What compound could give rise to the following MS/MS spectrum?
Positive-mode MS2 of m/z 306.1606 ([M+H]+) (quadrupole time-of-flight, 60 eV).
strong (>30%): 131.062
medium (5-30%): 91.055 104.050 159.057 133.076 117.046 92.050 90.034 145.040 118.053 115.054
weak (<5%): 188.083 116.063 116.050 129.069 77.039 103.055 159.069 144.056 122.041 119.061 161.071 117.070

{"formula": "C19H19N3O", "rdbe": "12", "groups": "amide, benzene ring, pyrrolidine, imidazole", "smiles": "Cn1cnc2cccc(C(=O)N3CCC(c4ccccc4)C3)c21"}
